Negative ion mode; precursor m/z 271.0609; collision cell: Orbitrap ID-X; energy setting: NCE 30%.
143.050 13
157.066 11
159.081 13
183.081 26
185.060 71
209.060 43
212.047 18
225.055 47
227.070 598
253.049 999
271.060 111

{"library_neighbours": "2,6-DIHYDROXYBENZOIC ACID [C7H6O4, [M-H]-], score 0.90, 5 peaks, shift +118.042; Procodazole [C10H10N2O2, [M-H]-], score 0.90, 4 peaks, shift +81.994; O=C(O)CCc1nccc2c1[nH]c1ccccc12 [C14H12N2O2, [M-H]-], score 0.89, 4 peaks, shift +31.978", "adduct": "[M-H]-", "formula": "C15H12O5", "precursor_ion": "C15H11O5-", "class": "Benzoic acids and derivatives", "name": "(3R)-6,8-dihydroxy-3-(4-hydroxyphenyl)-3,4-dihydroisochromen-1-one", "smiles": "O=C1OC(c2ccc(O)cc2)Cc2cc(O)cc(O)c21"}
